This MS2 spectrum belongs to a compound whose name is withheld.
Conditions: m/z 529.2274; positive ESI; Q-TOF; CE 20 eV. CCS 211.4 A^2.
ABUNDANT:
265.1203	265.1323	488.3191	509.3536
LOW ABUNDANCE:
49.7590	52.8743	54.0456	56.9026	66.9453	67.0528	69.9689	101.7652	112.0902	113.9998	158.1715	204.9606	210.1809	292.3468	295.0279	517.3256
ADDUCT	[2M+H]+
FORMULA	C13H16N2O4
SMILES	COc1ccc(C(=O)N2CCCC2CC(=O)O)cn1
